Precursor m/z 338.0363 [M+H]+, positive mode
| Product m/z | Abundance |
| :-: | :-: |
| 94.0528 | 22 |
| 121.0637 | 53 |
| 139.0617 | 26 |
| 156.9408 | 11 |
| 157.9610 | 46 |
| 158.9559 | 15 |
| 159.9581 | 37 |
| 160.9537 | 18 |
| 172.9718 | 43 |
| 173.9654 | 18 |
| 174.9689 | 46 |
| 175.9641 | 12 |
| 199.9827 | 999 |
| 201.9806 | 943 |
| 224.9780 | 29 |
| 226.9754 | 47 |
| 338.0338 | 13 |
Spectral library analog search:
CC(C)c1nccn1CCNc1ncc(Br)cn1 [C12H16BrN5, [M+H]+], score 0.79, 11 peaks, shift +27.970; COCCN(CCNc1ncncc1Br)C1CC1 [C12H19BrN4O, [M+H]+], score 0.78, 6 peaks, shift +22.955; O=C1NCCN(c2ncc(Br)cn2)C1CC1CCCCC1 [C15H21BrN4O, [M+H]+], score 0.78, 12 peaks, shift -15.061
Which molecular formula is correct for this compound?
C11H12BrN7O
Give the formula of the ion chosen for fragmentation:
C11H13BrN7O+
Which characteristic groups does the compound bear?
lactam; pyrimidine; aryl bromide
Putative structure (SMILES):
CN(Cc1nnc2n1CCNC2=O)c1ncc(Br)cn1
Title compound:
3-{[(5-bromopyrimidin-2-yl)(methyl)amino]methyl}-5H,6H,7H,8H-[1,2,4]triazolo[4,3-a]pyrazin-8-one
Instrument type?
Bruker timsTOF Pro 2
Energy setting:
40 eV
CCS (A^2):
168.4
